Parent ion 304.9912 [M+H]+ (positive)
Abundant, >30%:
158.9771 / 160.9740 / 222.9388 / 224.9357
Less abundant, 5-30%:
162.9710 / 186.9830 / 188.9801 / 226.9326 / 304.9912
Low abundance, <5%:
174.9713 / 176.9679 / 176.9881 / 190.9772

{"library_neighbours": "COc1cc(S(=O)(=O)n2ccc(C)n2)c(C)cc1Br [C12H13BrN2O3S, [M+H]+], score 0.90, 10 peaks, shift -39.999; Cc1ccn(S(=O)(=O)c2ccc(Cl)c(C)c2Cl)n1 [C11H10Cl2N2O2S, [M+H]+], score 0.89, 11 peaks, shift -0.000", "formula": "C11H10Cl2N2O2S", "fragments": "222.9388 C7H5Cl2O2S+", "smiles": "c1c(C)c(S(=O)(=O)n2ccc(C)n2)cc(Cl)c1Cl", "instrument": "Bruker timsTOF Pro 2", "collision_energy": "20 eV", "ccs": "160.9"}
